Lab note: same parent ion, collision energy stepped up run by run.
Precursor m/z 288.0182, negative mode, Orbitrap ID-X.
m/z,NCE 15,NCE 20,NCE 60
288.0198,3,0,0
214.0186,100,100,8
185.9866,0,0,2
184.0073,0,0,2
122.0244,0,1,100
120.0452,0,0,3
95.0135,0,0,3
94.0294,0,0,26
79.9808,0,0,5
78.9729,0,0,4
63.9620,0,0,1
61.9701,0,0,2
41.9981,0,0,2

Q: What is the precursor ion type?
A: [M-H]-
Q: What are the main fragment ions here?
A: 214.0186 C8H8NO4S-
Q: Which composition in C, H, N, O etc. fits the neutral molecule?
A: C10H11NO7S
Q: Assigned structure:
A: S(=O)(=O)(NOCC(=O)O)c1ccc2c(c1)OCCO2
